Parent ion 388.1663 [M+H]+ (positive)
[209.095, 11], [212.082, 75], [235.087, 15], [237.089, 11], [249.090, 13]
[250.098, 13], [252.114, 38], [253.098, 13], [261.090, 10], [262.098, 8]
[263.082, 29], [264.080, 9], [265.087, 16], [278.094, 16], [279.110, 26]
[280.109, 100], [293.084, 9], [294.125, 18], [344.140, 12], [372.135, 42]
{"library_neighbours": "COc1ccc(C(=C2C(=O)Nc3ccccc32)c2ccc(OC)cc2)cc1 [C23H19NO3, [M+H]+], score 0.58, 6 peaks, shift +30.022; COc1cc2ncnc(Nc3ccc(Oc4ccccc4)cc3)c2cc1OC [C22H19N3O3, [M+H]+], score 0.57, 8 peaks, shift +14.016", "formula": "C23H21N3O3", "precursor_ion": "C23H22N3O3+", "fragments": "372.135 C22H18N3O3+; 294.125 C17H16N3O2+; 280.109 C16H14N3O2+; 263.082 C16H11N2O2+; 252.114 C15H14N3O+", "rdbe": "15", "name": "APS-2-79", "smiles": "c1(OC)cc2c(Nc3ccc(Oc4ccccc4)cc3C)ncnc2cc1OC", "instrument": "Orbitrap ID-X", "collision_energy": "60% (normalized)"}
